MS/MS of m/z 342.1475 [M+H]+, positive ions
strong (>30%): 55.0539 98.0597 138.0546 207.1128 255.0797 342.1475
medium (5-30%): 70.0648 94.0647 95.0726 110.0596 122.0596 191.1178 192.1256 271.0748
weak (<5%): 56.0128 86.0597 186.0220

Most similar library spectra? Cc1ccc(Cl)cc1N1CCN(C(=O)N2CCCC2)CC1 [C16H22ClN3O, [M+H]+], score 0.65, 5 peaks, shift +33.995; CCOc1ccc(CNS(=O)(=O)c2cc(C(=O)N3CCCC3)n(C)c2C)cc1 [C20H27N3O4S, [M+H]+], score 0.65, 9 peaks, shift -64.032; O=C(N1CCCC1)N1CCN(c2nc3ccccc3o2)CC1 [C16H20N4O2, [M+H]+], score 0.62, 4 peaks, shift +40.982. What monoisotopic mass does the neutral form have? 341.1409. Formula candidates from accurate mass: C16H16FN7O (+0.5 ppm), C16H24FN3S2 (+1.9 ppm), C15H23N3O4S (-2.1 ppm), C14H21FN5O2P (-4.3 ppm), C12H25Cl2N5O2 (+5.0 ppm); 27 CHNOPSFCl formulas within 5 ppm. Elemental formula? C15H23N3O4S. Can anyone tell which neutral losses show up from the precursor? C4H9NO (morpholine) to 255.0797. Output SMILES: C1CN(S(=O)(=O)c2cc(C(=O)N3CCCC3)n(C)c2C)CCO1. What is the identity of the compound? 4-{[1,2-DIMETHYL-5-(PYRROLIDINE-1-CARBONYL)-1H-PYRROL-3-YL]SULFONYL}MORPHOLINE. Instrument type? Orbitrap ID-X. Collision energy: NCE 20/30/60 merged.
